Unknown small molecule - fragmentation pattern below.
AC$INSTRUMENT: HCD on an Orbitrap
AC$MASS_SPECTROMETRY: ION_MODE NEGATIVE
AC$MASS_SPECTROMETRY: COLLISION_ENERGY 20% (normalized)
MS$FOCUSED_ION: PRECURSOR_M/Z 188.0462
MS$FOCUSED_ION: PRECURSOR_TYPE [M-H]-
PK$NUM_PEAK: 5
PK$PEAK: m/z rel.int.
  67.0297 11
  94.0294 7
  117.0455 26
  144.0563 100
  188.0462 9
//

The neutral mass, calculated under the [M-H]- assumption, is 188.0462 + 1.0073 = 189.0535 Da.
Accurate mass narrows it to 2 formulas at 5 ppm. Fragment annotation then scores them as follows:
C6H11ClF3N +1.4 ppm, 0%
C9H7N3O2 -1.9 ppm, 100%
The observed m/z 144.0563 matches C8H6N3-, which is contained in C9H7N3O2 and absent from C6H11ClF3N.
Chosen: C9H7N3O2. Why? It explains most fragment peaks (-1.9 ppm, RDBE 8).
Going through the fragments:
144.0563 C8H6N3-, loss of carbon dioxide (CO2)
94.0294 C5H4NO-, loss of C4H2N2O
67.0297 C3H3N2-, loss of C6H3NO2
Compound: O=C(O)c1ccnc(-n2cccn2)c1; Formula: C9H7N3O2
